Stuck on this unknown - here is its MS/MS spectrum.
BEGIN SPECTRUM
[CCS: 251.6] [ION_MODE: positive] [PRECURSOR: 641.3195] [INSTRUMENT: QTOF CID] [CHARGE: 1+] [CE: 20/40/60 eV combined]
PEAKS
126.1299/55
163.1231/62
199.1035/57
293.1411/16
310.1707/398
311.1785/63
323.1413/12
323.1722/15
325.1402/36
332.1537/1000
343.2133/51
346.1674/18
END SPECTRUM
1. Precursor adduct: [2M+Na]+
2. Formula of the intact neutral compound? C16H21F2N3O
3. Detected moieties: amide, primary amine, aniline nitrogen, benzene ring, piperazine, aryl fluoride
4. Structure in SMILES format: NC1CCC(C(=O)N2CCN(c3cc(F)ccc3F)CC2)C1
5. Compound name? rac-(1R,3S)-3-[4-(2,5-difluorophenyl)piperazine-1-carbonyl]cyclopentan-1-amine
